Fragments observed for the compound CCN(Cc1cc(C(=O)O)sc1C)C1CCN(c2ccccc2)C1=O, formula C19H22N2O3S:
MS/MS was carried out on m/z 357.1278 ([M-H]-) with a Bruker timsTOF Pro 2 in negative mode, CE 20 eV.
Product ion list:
Big peaks (30-100%): 160.076 [C10H10NO-],201.103 [C12H13N2O-],313.140 [C18H21N2OS-] | Mid-size peaks (5-30%): 111.027 [C6H7S-],160.081,208.080 [C11H14NOS-] | Small peaks (0-5%): 92.050 [C6H6N-],108.045 [C6H6NO-],132.080,175.123 [C11H15N2-],220.080 [C12H14NOS-],284.098 [C16H16N2OS-],357.132 [C19H21N2O3S-]
Collision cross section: 186.3
